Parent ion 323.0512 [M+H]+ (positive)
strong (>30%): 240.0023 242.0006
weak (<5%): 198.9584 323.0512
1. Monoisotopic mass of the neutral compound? 322.0429
2. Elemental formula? C13H15BrN4O
3. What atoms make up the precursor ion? C13H16BrN4O+
4. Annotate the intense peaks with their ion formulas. 240.0023 C10H11BrNO+
5. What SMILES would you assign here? Cc1ccc(Br)cc1C(=O)NCCn1cnnc1C
6. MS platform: Bruker timsTOF Pro 2
7. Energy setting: 20 eV
8. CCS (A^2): 168.8
